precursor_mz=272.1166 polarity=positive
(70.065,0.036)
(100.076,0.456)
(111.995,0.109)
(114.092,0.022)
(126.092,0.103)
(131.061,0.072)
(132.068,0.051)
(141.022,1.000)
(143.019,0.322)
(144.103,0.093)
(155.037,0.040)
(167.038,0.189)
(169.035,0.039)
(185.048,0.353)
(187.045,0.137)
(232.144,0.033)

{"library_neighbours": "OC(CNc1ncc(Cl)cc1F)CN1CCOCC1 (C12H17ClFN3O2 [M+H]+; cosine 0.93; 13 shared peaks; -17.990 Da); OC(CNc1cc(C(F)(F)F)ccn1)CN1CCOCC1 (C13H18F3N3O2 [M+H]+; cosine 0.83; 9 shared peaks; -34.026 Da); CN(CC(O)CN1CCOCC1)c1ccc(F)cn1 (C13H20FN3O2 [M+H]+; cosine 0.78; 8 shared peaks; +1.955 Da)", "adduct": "[M+H]+", "candidate_formulas": "C7H15F2N5O4 (+0.4 ppm), C12H18ClN3O2 (+2.1 ppm), C11H23Cl2NO2 (-4.7 ppm), C18H13N3 (-6.0 ppm), C9H18FNO7 (+9.6 ppm); 20 CHNOPSFCl formulas within 10 ppm", "formula": "C12H18ClN3O2", "fragments": "185.048 C8H10ClN2O+; 141.022 C6H6ClN2+; 100.076 C5H10NO+", "neutral_losses": "C4H9NO (morpholine) to 185.048", "smiles": "c1cc(Cl)cnc1NCC(O)CN1CCOCC1", "instrument": "Bruker timsTOF Pro 2", "collision_energy": "40 eV", "ccs": "158.8"}
